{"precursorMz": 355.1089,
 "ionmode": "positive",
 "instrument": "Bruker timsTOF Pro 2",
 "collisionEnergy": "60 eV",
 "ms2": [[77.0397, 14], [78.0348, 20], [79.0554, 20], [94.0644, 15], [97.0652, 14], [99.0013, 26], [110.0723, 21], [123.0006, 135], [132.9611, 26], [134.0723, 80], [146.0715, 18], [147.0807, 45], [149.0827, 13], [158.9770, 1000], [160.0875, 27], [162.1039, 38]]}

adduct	[M+H]+
formula	C16H20Cl2N4O
precursor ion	C16H21Cl2N4O+
smiles	Cc1nnc(C2CC(O)C(CNCc3ccc(Cl)c(Cl)c3)C2)[nH]1
name	(1R,2R)-2-({[(3,4-dichlorophenyl)methyl]amino}methyl)-4-(5-methyl-4H-1,2,4-triazol-3-yl)cyclopentan-1-ol
